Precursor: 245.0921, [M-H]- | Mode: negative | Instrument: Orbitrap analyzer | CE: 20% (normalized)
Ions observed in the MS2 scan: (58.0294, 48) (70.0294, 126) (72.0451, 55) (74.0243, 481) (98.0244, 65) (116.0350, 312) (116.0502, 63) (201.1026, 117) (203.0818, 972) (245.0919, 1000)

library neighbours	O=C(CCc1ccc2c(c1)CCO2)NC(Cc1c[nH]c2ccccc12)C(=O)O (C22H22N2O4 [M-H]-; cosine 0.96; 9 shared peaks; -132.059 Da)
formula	C13H14N2O3
fragments	203.0818 C11H11N2O2-; 201.1026 C12H13N2O-; 116.0502 C8H6N-; 116.0350 C4H6NO3-; 98.0244 C4H4NO2-; 74.0243 C2H4NO2-; 72.0451 C3H6NO-; 70.0294 C3H4NO-
class	Organic acids and derivatives > Carboxylic acids and derivatives > Amino acids, peptides, and analogues
name	N-Acetyl-DL-tryptophan
smiles	CC(=O)NC(Cc1c[nH]c2ccccc12)C(=O)O
